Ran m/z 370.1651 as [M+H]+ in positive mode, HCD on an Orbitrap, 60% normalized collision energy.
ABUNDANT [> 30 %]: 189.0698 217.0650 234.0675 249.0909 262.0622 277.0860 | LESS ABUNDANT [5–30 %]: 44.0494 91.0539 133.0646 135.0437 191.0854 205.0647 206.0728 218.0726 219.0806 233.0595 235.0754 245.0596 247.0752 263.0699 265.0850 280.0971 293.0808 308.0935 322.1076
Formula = C21H23NO5
Smiles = COc1cc2c(cc1O)C1(OC)Cc3ccc4c(c3C1N(C)CC2)OCO4
